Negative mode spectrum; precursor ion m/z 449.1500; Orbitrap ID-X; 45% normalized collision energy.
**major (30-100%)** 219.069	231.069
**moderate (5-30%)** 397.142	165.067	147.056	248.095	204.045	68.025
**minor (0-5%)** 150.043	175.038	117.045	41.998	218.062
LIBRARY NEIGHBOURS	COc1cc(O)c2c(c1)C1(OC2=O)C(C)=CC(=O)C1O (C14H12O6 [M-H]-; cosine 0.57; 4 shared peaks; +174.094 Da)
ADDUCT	[M-H]-
CANDIDATE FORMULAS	C23H23ClN6O2 (+0.4 ppm), C17H28Cl2F4N4O (-0.8 ppm), C15H33Cl2FN6S2 (+0.8 ppm), C26H24F2N2OS (-1.0 ppm); 124 CHNOPSFCl formulas within 5 ppm
FORMULA	C23H23ClN6O2
CLASS	Organoheterocyclic compounds > Azoles > Triazoles
SMILES	COc1ccc(-n2nccn2)c(C(=O)N2CCCC2(C)c2nc3c(C)c(Cl)ccc3[nH]2)c1
NAME	Nemorexant
